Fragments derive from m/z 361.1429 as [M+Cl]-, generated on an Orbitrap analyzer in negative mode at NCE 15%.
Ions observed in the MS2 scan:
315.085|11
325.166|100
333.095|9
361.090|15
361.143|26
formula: C18H22N4O2
smiles: c1ccccc1C1NC(=O)CCC1NC(=O)c1ccnn1C(C)C
